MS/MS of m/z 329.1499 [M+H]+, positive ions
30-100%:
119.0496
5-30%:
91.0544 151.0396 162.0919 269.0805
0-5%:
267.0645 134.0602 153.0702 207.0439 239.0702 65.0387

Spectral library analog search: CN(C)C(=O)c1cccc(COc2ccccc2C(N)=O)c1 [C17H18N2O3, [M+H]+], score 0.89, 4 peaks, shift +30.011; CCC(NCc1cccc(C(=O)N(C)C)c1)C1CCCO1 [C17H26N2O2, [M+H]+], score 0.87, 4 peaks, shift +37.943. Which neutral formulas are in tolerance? C18H20N2O4 (+1.0 ppm), C13H20F4N2O3 (+4.9 ppm), C12H22F2N2O6 (-6.0 ppm); 51 CHNOPSFCl formulas within 10 ppm. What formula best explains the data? C18H20N2O4. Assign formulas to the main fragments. 151.0396 C8H7O3+; 119.0496 C8H7O+; 91.0544 C7H7+. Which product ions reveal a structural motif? 91.0544 = benzyl/tropylium. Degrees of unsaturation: 10. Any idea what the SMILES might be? COc1cccc(C(N)=O)c1OCc1cccc(C(=O)N(C)C)c1. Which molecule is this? 2-{[3-(dimethylcarbamoyl)phenyl]methoxy}-3-methoxybenzamide. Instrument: Bruker timsTOF Pro 2. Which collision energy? 40 eV. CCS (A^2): 169.3.
